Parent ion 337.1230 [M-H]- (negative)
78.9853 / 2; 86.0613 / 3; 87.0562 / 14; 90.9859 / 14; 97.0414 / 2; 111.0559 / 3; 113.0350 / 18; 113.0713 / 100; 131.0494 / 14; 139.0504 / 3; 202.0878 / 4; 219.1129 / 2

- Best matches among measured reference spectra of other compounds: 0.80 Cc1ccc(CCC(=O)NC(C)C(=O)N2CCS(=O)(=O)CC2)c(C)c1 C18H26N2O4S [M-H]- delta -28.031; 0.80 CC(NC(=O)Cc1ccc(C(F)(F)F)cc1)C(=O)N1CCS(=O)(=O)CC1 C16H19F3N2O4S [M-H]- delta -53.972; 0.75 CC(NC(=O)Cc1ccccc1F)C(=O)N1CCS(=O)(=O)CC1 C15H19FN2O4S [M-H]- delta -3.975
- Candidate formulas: C16H22N2O4S (+0.7 ppm), C24H18O2 (-1.2 ppm), C19H21F3S (-3.9 ppm), C11H20ClFN6O3 (+9.9 ppm); 67 CHNOPSFCl formulas within 10 ppm
- Empirical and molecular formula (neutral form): C16H22N2O4S
- Formula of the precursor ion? C16H21N2O4S-
- Major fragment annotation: 131.0494 C9H7O-; 113.0713 C5H9N2O-; 113.0350 C4H5N2O2-; 90.9859 C2H3O2S-; 87.0562 C3H7N2O-
- Resolved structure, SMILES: Cc1ccc(CC(=O)NC(C)C(=O)N2CCS(=O)(=O)CC2)cc1
- Structure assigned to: N-[1-(1,1-dioxo-1lambda6-thiomorpholin-4-yl)-1-oxopropan-2-yl]-2-(4-methylphenyl)acetamide
- Instrument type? Bruker timsTOF Pro 2
- Which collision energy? 40 eV
- CCS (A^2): 176.5
